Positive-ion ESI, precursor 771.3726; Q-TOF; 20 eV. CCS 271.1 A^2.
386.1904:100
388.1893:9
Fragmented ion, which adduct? [2M+H]+. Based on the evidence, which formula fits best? C21H27N3O2S.
